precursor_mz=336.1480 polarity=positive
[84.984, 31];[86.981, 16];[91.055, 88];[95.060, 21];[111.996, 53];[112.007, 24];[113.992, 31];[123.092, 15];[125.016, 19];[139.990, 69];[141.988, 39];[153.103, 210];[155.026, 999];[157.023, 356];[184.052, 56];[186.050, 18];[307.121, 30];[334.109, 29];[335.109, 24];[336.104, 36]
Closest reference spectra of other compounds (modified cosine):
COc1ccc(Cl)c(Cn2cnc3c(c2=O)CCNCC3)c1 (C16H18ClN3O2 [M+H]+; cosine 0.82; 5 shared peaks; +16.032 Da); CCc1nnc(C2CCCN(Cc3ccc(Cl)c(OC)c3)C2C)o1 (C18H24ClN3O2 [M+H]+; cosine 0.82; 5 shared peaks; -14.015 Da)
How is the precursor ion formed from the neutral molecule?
[M+H]+
Formula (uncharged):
C17H22ClN3O2
Which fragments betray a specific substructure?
91.055 = benzyl/tropylium
SMILES:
C1CC(CNCc2ccc(OC)cc2Cl)C(c2cnn(C)c2)O1
MS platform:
Bruker timsTOF Pro 2
Energy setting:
20/40/60 eV combined
Collision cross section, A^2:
178.1
